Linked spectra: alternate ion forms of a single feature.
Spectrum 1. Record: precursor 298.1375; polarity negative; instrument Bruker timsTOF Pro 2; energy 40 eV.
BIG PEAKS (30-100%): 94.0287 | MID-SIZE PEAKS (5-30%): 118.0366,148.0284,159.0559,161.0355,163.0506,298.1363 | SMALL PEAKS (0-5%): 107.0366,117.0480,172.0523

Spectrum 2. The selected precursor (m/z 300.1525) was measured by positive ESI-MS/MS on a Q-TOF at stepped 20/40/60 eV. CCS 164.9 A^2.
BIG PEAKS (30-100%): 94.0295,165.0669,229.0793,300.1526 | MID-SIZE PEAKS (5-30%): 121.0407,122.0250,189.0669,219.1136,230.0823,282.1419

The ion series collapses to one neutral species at 299.1448 from 298.1375 as [M-H]-; 299.1452 from 300.1525 as [M+H]+.
Formula	C14H19F2N3O2
Fragments	from the [M-H]- precursor, 163.0506 C8H7N2O2-; 161.0355 C8H5N2O2-; 159.0559 C9H7N2O-; 148.0284 C7H4N2O2-; 94.0287 C5H4NO-
Smiles	CCC1CN(C(=O)c2cccc(=O)[nH]2)CCN1CC(F)F
